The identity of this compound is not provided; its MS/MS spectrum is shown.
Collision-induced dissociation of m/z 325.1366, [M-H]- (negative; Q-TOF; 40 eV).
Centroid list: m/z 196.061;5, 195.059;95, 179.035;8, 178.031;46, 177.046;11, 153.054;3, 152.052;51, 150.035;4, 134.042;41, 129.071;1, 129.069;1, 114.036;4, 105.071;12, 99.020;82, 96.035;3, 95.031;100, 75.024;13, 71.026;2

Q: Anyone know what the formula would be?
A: C19H19FN2O2
Q: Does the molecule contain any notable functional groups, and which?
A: amide; benzene ring; aryl fluoride
Q: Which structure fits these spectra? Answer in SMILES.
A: CC1(NC(=O)CNC(=O)c2cccc(F)c2)Cc2ccccc2C1
